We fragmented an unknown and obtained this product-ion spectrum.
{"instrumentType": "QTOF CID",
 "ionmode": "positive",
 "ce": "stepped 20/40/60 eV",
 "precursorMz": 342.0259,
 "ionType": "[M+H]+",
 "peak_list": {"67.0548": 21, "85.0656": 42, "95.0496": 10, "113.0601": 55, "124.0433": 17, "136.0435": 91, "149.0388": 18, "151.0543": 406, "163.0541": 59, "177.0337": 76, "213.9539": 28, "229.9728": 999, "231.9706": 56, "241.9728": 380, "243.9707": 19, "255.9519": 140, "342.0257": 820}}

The [M+H]+ assignment implies a neutral mass of 342.0259 - 1.0073 = 341.0186 Da.
The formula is C13H13BrFN3O2 (+3.2 ppm, RDBE 8).
Major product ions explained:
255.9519 C8H4BrFN3O+, loss of C5H10O
241.9728 C8H6BrFN3+, loss of C5H8O2
229.9728 C7H6BrFN3+, loss of C6H8O2
136.0435 C7H5FN2+, loss of C6H9BrNO2
113.0601 C6H9O2+, loss of C7H5BrFN3
85.0656 C5H9O+, loss of C8H5BrFN3O
The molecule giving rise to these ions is O=C(Nc1nc2cc(Br)c(F)cc2[nH]1)C1CCCOC1 (C13H13BrFN3O2).
